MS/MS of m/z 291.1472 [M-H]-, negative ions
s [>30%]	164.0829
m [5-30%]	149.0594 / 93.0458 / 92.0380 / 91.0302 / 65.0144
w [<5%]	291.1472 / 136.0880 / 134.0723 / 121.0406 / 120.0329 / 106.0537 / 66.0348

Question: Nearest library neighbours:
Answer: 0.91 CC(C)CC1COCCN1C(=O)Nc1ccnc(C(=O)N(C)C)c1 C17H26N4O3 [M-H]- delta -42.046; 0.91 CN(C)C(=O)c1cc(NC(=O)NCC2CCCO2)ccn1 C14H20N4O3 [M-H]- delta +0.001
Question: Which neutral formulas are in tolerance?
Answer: C11H21FN4O4 (-0.7 ppm), C12H25N2O4P (-2.5 ppm), C13H25ClN2O3 (-3.1 ppm), C14H20N4O3 (+3.2 ppm), C12H22F2N4S (+3.9 ppm); 6 CHNOPSFCl formulas within 5 ppm
Question: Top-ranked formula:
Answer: C14H20N4O3
Question: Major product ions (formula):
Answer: 164.0829 C8H10N3O-, 149.0594 C7H7N3O-, 93.0458 C5H5N2-, 92.0380 C5H4N2-, 91.0302 C5H3N2-, 65.0144 C3HN2-
Question: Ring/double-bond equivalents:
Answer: 7
Question: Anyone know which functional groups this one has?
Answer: amide; urea; pyridine
Question: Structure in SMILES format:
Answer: CN(C)C(=O)c1cc(NC(=O)NC2(C)CCOC2)ccn1
Question: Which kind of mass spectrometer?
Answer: Orbitrap ID-X, MSn scans merged into one pseudo-MS2
Question: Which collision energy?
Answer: merged NCE 15/20/30/40/60
